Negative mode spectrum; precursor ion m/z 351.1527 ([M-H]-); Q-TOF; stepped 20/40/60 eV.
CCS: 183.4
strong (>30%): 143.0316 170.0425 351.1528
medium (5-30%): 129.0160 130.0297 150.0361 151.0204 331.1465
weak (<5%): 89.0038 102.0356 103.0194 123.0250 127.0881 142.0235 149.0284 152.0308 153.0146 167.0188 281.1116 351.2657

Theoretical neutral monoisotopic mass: 352.1598
Which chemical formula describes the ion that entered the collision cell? C18H21F2N2O3-
Key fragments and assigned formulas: 170.0425 C8H6F2NO-; 150.0361 C8H5FNO-; 143.0316 C7H5F2O-
Any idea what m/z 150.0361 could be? C8H5FNO-
How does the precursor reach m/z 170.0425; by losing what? C10H15NO2
Which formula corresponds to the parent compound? C18H22F2N2O3
What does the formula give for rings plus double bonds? 8
Moieties: amide; benzene ring; piperidine; aryl fluoride
Which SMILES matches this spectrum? CCCC(=O)N1CCC(C(=O)NC2COc3cc(F)cc(F)c32)CC1
